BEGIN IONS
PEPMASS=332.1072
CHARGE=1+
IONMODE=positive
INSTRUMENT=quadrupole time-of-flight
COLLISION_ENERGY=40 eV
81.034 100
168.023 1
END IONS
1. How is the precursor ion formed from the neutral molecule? [M+H]+
2. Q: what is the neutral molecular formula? C16H17N3O3S
3. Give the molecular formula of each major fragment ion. 81.034 C5H5O+
4. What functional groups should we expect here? thioether, furan
5. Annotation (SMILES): c1coc(Cn2c(SC3CCOCC3)nnc2-c2ccco2)c1
